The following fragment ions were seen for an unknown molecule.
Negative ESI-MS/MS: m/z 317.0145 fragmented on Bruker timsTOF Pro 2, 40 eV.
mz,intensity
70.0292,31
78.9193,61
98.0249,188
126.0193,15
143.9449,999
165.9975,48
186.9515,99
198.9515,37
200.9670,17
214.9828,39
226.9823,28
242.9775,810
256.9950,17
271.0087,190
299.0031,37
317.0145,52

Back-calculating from [M-H]-, 317.0145 + 1.0073 yields a neutral mass of 318.0218 Da.
Allowing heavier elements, C11H15BrN2O4 fits at +0.8 ppm (RDBE 5).
Taking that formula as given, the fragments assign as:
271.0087 C10H12BrN2O2-, loss of formic acid (or H2O + CO) (CH2O2)
242.9775 C8H8BrN2O2-, loss of C3H6O2 (methyl acetate or propionic acid)
214.9828 C7H8BrN2O-, loss of C4H6O3
186.9515 C5H4BrN2O-, loss of C6H10O3
143.9449 C4H3BrN-, loss of C7H11NO4
98.0249 C4H4NO2-, loss of C7H10BrNO2
78.9193 Br-, loss of C11H14N2O4; bromide
Output: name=3-[(4-bromo-1-ethyl-1H-pyrrol-2-yl)formamido]-2-hydroxy-2-methylpropanoic acid; formula=C11H15BrN2O4; smiles=C(=O)(O)C(C)(O)CNC(=O)c1cc(Br)cn1CC
